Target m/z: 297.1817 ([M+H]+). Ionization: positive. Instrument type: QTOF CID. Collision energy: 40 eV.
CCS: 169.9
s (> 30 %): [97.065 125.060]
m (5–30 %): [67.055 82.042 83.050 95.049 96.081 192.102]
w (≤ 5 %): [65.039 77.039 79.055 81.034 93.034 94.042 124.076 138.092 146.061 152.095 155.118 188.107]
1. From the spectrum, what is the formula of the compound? C15H24N2O4
2. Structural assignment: CNC(=O)CC1(O)CCCN(Cc2ccc(COC)o2)C1
